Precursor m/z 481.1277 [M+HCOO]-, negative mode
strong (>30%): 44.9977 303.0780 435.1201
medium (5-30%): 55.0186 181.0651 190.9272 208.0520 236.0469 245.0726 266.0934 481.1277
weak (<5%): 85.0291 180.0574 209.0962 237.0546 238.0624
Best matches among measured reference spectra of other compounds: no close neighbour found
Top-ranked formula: C22H25ClO7
State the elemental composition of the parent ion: C23H26ClO9-
Note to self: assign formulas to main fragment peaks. 435.1201 C22H24ClO7-; 303.0780 C17H16ClO3-; 245.0726 C15H14ClO-; 209.0962 C15H13O-; 181.0651 C13H9O-; 180.0574 C13H8O-; 55.0186 C3H3O-
Chemotaxonomic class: Benzene and substituted derivatives / Diphenylmethanes
Functional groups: alcohol; benzene ring; aryl chloride
Report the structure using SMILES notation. CCOc1ccc(Cc2cc(C34OCC(CO)(O3)C(O)C(O)C4O)ccc2Cl)cc1
Compound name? Ertugliflozin
MS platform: Orbitrap ID-X, MSn scans merged into one pseudo-MS2
Collision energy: merged NCE 15/20/40/60
